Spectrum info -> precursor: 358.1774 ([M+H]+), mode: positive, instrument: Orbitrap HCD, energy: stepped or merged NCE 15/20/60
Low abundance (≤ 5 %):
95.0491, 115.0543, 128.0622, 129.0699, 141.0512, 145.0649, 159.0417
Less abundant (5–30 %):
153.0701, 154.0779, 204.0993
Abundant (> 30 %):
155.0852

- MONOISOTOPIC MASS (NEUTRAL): 357.1704
- Determine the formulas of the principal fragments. 155.0852 C12H11+, 154.0779 C12H10+, 153.0701 C12H9+
- Identify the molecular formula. C22H22F3N
- Compute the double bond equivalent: 11
- Inferred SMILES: CC(NCCCc1cccc(C(F)(F)F)c1)c1cccc2ccccc12
- Best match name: Cinacalcet
